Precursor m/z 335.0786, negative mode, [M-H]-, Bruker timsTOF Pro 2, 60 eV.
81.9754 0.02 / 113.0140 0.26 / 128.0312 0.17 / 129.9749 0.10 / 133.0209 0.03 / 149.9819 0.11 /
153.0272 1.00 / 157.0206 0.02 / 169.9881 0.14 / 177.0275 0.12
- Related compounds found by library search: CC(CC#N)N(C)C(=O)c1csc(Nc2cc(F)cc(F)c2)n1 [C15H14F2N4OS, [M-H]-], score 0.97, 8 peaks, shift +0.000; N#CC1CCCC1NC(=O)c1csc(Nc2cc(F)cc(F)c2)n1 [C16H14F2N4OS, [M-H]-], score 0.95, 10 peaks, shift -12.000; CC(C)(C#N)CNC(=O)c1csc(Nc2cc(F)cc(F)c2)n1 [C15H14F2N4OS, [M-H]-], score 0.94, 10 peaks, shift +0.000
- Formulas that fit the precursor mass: C15H14F2N4OS (+0.7 ppm), C11H23Cl2FN2O2S (+5.2 ppm), C10H23ClFN2O3PS (+5.7 ppm); 93 CHNOPSFCl formulas within 10 ppm
- Formula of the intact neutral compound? C15H14F2N4OS
- Which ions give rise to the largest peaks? 128.0312 C6H4F2N-
- Compound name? N-(2-cyanoethyl)-2-[(3,5-difluorophenyl)amino]-N-ethyl-1,3-thiazole-4-carboxamide
- Candidate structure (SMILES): CCN(CCC#N)C(=O)c1csc(Nc2cc(F)cc(F)c2)n1
